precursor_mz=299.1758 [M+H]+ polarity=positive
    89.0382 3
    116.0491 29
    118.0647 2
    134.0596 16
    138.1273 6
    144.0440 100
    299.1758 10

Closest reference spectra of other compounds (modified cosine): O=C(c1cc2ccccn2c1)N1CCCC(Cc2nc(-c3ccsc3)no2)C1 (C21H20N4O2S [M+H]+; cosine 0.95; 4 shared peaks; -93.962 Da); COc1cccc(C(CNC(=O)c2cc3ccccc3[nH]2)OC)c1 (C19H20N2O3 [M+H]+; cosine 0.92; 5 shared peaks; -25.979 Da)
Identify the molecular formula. C18H22N2O2
Peak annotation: 144.0440 C9H6NO+, 138.1273 C9H16N+, 134.0596 C8H8NO+, 116.0491 C8H6N+
Structural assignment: O=C(NCC1CCOC2(CCC2)C1)c1cc2ccccn2c1
MS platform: Orbitrap ID-X
CE: stepped or merged NCE 20/30/60
